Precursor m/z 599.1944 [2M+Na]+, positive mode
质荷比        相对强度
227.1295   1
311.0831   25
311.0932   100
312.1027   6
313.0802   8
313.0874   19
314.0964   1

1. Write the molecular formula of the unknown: C16H17ClN2O
2. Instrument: Bruker timsTOF Pro 2
3. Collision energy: 40 eV
4. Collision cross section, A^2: 234.5
